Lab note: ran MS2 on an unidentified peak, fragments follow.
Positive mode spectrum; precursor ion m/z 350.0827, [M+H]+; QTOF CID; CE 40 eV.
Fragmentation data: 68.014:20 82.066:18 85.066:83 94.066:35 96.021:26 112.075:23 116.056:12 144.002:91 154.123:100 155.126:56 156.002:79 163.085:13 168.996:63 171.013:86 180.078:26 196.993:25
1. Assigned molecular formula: C15H13ClFN5O2
2. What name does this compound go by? 3-(2-chloro-4-fluorophenyl)-5-{1-[(3-methyloxetan-3-yl)methyl]-1H-1,2,3-triazol-4-yl}-1,2,4-oxadiazole
3. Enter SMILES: CC1(Cn2cc(-c3nc(-c4ccc(F)cc4Cl)no3)nn2)COC1
